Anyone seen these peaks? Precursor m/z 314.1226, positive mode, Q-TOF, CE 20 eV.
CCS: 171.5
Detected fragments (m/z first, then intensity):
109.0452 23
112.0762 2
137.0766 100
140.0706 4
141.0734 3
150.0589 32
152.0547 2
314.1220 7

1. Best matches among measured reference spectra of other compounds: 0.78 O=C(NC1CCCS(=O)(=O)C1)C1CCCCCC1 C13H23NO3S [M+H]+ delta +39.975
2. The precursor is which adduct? [M+H]+
3. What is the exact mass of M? 313.1148
4. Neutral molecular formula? C15H20FNO3S
5. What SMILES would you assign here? CCC(C(=O)NC1CCS(=O)(=O)CC1)c1ccc(F)cc1
